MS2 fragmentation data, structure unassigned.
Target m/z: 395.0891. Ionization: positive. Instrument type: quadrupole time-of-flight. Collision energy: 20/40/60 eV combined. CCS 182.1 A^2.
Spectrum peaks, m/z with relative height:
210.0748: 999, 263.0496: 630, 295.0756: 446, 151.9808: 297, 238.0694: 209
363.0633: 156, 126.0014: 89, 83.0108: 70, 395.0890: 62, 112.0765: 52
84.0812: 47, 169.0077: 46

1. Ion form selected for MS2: [M+H]+
2. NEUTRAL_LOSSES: CH4O (methanol) to 363.0633
3. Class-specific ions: 84.0812 = tetrahydropyridinium (piperidine type)
4. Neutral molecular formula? C15H17F3N2O5S
5. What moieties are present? ester; amide; methoxy; carbamate; piperidine; thiophene; trifluoromethyl
6. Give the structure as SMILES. COC(=O)c1sccc1NC(=O)C1CCN(C(=O)OCC(F)(F)F)CC1
